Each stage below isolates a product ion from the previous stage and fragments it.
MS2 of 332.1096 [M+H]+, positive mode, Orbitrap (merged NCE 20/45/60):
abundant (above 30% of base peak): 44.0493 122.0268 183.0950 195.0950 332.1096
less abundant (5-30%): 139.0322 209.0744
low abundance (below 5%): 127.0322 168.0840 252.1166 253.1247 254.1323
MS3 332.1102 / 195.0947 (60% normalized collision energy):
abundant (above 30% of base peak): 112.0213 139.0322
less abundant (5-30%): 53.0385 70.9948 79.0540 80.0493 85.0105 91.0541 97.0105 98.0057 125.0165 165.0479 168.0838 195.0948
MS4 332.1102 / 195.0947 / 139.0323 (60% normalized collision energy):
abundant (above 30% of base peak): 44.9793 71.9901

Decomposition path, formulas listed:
C13H22N3O3S2+, minus C3H7NO3S gives C10H15N2S+, minus C4H8 gives C6H7N2S+
Anyone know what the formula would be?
C13H21N3O3S2
Enter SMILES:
CCC1CCc2nc(NC(=O)CN(C)S(C)(=O)=O)sc2C1
